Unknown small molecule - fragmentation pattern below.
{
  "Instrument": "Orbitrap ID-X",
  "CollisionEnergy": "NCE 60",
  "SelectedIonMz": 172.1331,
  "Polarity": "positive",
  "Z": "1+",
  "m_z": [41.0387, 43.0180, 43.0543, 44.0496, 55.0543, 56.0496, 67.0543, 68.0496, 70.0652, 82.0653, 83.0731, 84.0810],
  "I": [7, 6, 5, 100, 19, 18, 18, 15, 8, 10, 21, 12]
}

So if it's [M+H]+, the molecule itself is 172.1331 - 1.0073 = 171.1258 Da.
Within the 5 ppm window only C9H17NO2 is returned (error -0.6 ppm, RDBE 2).
Fragment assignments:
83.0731 C5H9N+, loss of C4H9O2
67.0543 C5H7+, loss of C4H11NO2
56.0496 C3H6N+, loss of C6H12O2
55.0543 C4H7+, loss of C5H11NO2
44.0496 C2H6N+, loss of C7H12O2
Matched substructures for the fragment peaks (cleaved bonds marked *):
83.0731 *C1CCCNC1
Structure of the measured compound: 2-methyl-2-(piperidin-3-yl)propanoic acid, C9H17NO2, C1NCCCC1C(C)(C)C(=O)O.
